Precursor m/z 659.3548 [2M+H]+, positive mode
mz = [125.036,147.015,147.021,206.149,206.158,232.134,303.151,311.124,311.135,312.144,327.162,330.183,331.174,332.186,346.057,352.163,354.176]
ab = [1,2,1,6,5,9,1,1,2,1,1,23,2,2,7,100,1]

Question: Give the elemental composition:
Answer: C18H23N3O3
Question: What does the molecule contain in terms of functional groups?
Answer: phenol, urea, benzene ring, piperidine
Question: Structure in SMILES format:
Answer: c1(O)ccc(CCC2CCN(C(=O)Nc3cc(C)no3)CC2)cc1
Question: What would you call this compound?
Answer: 4-[2-(4-hydroxyphenyl)ethyl]-N-(3-methyl-1,2-oxazol-5-yl)piperidine-1-carboxamide
Question: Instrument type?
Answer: Bruker timsTOF Pro 2
Question: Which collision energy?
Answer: 40 eV
Question: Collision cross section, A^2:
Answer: 253.4
